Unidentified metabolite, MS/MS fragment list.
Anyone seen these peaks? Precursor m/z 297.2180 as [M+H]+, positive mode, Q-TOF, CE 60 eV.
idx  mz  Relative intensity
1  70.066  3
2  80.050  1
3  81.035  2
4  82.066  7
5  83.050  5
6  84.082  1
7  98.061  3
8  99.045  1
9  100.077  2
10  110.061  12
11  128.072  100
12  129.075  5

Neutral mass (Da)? 296.2100. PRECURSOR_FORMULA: C16H29N2O3+. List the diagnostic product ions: 70.066 = pyrrolinium (proline/pyrrolidine immonium). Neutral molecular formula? C16H28N2O3. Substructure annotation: carboxylic acid, amide, tertiary amine, pyrrolidine. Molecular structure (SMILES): CC(C)N(C(=O)CN1CCC(C(=O)O)C1)C1CCCCC1.
